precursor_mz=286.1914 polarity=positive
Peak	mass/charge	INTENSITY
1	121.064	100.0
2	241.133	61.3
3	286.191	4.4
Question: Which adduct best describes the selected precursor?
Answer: [M+H]+
Question: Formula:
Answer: C17H23N3O
Question: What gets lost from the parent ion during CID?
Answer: C2H7N (dimethylamine or ethylamine) to 241.133
Question: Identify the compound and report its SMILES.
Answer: COc1ccc(CN(CCN(C)C)c2ccccn2)cc1
Question: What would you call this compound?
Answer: Mepyramine
Question: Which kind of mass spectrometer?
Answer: Orbitrap ID-X
Question: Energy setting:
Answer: NCE 20%
